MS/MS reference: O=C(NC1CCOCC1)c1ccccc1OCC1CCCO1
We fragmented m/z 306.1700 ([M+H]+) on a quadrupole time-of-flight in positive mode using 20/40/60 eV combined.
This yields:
{"msms": [[205.087, 100], [306.171, 81], [83.050, 60], [187.076, 37], [123.045, 24], [121.029, 17], [87.045, 16], [159.045, 13], [177.091, 11], [85.066, 9], [222.113, 9], [135.045, 8], [159.081, 8], [131.050, 6], [95.050, 5], [107.050, 5]]}
CCS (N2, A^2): 174.8
